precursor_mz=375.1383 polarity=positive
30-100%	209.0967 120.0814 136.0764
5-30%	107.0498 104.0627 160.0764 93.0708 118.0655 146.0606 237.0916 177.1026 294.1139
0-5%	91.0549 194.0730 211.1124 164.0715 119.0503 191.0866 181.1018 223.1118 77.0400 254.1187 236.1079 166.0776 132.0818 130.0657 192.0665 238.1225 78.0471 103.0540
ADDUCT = [M+H]+
NEUTRAL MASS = 374.1300
FORMULA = C19H22N2O4S
FRAGMENTS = 160.0764 C10H10NO+, 136.0764 C8H10NO+, 120.0814 C8H10N+, 107.0498 C7H7O+, 104.0627 C8H8+
GROUPS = amide; phenol; benzene ring
SMILES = S(C)(=O)Cc1ccc(CNC(=O)CNC(=O)Cc2ccc(O)cc2)cc1
INSTRUMENT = Bruker timsTOF Pro 2
COLLISION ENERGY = 40 eV
CCS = 185.4
